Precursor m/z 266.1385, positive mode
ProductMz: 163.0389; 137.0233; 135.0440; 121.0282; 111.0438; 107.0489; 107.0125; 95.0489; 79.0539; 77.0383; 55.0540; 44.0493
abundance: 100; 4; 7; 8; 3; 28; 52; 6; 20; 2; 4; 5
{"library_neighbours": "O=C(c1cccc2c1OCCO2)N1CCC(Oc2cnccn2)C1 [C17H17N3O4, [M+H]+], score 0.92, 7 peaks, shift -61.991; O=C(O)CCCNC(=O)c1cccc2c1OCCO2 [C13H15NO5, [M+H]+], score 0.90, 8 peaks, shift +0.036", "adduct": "[M+H]+", "neutral_mass": "265.1314", "candidate_formulas": "C14H19NO4 (-0.7 ppm), C9H20ClN5O2 (+2.5 ppm), C8H20N5O3P (+3.2 ppm), C7H19N7O2S (-3.3 ppm), C15H20FNS (+4.4 ppm); 6 CHNOPSFCl formulas within 5 ppm", "formula": "C14H19NO4", "rdbe": "6", "groups": "amide; alcohol; benzene ring", "smiles": "CC(O)CCN(C)C(=O)c1cccc2c1OCCO2", "instrument": "Orbitrap ID-X", "collision_energy": "NCE 60"}
